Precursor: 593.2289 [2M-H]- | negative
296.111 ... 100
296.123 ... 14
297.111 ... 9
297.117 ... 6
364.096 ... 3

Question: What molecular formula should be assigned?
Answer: C15H17F2NO3
Question: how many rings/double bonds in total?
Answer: 7
Question: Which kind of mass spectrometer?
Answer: Bruker timsTOF Pro 2
Question: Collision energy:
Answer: 20 eV
Question: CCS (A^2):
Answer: 230.1
